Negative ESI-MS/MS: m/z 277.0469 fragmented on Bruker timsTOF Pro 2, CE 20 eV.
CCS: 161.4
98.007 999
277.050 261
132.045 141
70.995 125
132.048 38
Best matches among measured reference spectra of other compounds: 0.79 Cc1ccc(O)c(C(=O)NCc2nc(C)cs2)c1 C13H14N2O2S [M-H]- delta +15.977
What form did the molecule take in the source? [M-H]-
Which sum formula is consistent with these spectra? C13H14N2OS2
Calculated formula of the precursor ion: C13H13N2OS2-
Main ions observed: 132.045 C8H6NO-, 98.007 C4H4NS-
Identify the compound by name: 4-methyl-N-{2-[(methylsulfanyl)methyl]phenyl}-1,3-thiazole-5-carboxamide
SMILES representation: CSCc1ccccc1NC(=O)c1scnc1C
